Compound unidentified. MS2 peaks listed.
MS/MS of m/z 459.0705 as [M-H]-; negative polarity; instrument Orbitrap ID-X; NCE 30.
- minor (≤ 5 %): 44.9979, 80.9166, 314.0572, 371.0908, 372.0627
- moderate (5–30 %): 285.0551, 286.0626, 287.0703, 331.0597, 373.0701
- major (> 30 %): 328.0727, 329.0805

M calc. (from [M-H]-): 459.0705 + 1.0073 = 460.0778 Da
A 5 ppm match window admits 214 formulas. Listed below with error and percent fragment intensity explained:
C24H19F3O2S2 -0.2 ppm, 98%
C16H15F3N6O5S +0.2 ppm, 98%
C25H16O9 -3.6 ppm, 98%
Fragment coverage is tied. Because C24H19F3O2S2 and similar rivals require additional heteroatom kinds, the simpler C25H16O9 is chosen (-3.6 ppm; RDBE 18).
Here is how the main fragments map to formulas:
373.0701 C22H13O6-, loss of C3H2O3
371.0908 C23H15O5-, loss of C2O4
331.0597 C20H11O5-, loss of C5H4O4
329.0805 C21H13O4-, loss of C4H2O5
328.0727 C21H12O4-, loss of C4H3O5
Name: 6-Carboxyfluorescein diacetate; Formula: C25H16O9; SMILES: CC(=O)Oc1ccc2c(c1)Oc1cc(OC(C)=O)ccc1C21OC(=O)c2ccc(C(=O)O)cc21
Compound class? Organoheterocyclic compounds > Benzopyrans > 1-benzopyrans
